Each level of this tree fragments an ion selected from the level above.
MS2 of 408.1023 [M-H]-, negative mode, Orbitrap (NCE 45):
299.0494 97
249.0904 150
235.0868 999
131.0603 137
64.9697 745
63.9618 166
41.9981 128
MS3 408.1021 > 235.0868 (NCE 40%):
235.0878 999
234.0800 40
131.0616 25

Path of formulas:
C21H18N3O4S- -(C6H7NO3S)-> C15H11N2O-
Question: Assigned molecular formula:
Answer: C21H19N3O4S
Question: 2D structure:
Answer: Cc1ccc(-c2noc(-c3cccc(S(=O)(=O)NCc4ccc(C)o4)c3)n2)cc1
Question: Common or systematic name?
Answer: N-[(5-METHYLFURAN-2-YL)METHYL]-3-[3-(4-METHYLPHENYL)-1,2,4-OXADIAZOL-5-YL]BENZENE-1-SULFONAMIDE
